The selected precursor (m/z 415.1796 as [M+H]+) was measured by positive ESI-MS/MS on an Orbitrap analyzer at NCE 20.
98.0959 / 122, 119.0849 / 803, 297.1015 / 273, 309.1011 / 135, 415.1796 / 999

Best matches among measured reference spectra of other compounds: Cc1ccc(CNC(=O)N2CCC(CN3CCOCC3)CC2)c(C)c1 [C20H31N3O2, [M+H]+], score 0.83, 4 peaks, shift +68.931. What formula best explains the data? C21H26N4O3S. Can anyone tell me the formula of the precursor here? C21H27N4O3S+. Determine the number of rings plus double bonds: 11. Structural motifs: sulfonamide; benzene ring; pyridine. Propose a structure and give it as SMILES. Cc1ccc(C)c(Cn2nc3c(S(=O)(=O)N4CCCCCC4)cccn3c2=O)c1.
